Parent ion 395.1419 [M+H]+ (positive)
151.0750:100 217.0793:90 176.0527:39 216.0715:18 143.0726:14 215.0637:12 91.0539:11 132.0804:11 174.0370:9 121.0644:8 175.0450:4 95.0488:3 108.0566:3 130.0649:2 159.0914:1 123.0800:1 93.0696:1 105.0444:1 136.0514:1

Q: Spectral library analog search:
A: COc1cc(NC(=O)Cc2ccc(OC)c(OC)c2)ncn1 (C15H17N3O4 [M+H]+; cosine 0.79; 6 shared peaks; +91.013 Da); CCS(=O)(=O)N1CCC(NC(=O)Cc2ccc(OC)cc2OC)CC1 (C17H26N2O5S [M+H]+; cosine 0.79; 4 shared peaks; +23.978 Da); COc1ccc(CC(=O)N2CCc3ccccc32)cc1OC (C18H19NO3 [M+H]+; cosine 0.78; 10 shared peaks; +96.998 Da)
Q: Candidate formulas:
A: C14H23F5N2O3S (-0.8 ppm), C22H22N2O3S (-1.2 ppm), C11H27N2O11P (-1.6 ppm), C22H19F5O (-2.5 ppm), C30H18O (-2.9 ppm); 74 CHNOPSFCl formulas within 5 ppm
Q: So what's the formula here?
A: C22H22N2O3S
Q: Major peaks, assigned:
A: 217.0793 C12H13N2S+, 176.0527 C10H10NS+, 151.0750 C9H11O2+
Q: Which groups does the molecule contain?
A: amide, methoxy, benzene ring, thiazole
Q: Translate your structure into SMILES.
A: c1sc(C)nc1-c1ccc2c(c1)CCN2C(=O)Cc1cc(OC)cc(OC)c1
Q: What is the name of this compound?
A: 2-(3,5-DIMETHOXYPHENYL)-1-[5-(2-METHYL-1,3-THIAZOL-4-YL)-2,3-DIHYDRO-1H-INDOL-1-YL]ETHAN-1-ONE
Q: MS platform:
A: Orbitrap ID-X
Q: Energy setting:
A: 60% (normalized)
